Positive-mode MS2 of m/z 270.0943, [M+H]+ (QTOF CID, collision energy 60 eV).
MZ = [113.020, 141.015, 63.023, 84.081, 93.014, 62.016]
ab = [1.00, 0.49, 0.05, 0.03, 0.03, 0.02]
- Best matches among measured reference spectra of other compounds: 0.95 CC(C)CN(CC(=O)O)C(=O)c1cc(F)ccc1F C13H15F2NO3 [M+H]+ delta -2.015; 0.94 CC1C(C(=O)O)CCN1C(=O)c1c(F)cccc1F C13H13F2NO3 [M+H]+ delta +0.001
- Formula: C13H13F2NO3
- Annotate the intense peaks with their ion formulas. 141.015 C7H3F2O+; 113.020 C6H3F2+; 63.023 C5H3+
- The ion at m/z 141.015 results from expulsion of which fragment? C6H11NO2
- What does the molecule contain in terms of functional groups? carboxylic acid; amide; benzene ring; pyrrolidine; aryl fluoride
- Structure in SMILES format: C1CCC(C)(C(=O)O)N1C(=O)c1ccc(F)cc1F
- What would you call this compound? 1-(2,4-difluorobenzoyl)-2-methylpyrrolidine-2-carboxylic acid
